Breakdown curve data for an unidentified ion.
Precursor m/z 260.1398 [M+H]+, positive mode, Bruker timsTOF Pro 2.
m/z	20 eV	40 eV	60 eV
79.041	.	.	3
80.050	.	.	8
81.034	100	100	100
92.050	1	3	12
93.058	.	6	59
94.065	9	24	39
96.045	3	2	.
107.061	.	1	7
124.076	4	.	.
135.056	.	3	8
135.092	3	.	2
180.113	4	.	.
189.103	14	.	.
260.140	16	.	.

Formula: C14H17N3O2
Proposed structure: C(c1cccnc1)N(Cc1ccco1)C(=O)C(C)N
